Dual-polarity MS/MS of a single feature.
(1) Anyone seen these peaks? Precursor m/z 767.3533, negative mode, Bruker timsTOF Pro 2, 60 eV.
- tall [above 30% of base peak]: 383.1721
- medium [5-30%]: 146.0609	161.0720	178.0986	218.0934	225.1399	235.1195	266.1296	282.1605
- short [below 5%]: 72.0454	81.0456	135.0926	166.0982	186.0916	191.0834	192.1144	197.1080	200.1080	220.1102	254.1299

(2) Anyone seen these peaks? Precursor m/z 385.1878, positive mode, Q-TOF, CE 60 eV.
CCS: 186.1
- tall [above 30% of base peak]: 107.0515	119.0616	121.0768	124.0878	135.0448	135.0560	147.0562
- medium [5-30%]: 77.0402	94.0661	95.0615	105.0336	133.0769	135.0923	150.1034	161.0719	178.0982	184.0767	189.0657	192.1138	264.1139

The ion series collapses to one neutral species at 384.1803 from 767.3533 as [2M-H]-, 384.1805 from 385.1878 as [M+H]+.
Q: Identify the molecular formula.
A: C20H24N4O4
Q: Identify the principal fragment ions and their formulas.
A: from the [M+H]+ precursor, 147.0562 C8H7N2O+; 124.0878 C6H10N3+; 121.0768 C7H9N2+; 119.0616 C7H7N2+; 107.0515 C7H7O+
Q: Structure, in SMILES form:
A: CN(Cc1ccc(C(=O)O)cc1)C(=O)C1CCC(=O)N(C)C1c1cnn(C)c1
